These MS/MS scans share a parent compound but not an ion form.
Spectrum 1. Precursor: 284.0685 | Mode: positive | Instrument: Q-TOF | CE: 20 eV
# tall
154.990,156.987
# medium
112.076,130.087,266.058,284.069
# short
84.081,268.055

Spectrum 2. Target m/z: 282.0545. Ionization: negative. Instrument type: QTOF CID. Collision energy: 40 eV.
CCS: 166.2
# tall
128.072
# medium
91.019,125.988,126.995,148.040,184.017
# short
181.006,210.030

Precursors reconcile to 283.0612 from 284.0685 as [M+H]+; 283.0618 from 282.0545 as [M-H]-.
formula: C13H14ClNO4
fragments: from the [M+H]+ precursor, 266.058 C13H13ClNO3+, 154.990 C7H4ClO2+, 130.087 C6H12NO2+, 112.076 C6H10NO+
smiles: CN(C(=O)c1ccc(O)c(Cl)c1)C1CC(C(=O)O)C1
